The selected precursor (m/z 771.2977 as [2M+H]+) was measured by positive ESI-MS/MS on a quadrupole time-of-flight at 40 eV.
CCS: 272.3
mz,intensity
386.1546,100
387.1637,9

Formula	C20H23N3O3S
